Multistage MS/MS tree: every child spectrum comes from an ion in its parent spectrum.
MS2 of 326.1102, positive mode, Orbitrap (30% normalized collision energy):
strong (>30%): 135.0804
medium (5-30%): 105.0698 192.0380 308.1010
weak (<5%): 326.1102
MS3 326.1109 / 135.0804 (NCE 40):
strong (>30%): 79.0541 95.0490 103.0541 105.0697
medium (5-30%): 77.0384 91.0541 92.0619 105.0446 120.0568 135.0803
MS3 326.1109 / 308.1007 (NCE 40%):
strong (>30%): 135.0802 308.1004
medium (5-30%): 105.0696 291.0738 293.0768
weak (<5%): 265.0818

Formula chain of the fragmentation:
C15H15F3N3O2+, minus C6H4F3N3O gives C9H11O+
C15H15F3N3O2+, minus H2O gives C15H13F3N3O+
Question: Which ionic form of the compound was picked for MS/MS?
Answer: [M+H]+
Question: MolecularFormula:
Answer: C15H14F3N3O2
Question: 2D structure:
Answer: COc1cccc(CCNC(=O)c2nccc(C(F)(F)F)n2)c1
Question: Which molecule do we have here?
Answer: N-[2-(3-methoxyphenyl)ethyl]-4-(trifluoromethyl)pyrimidine-2-carboxamide
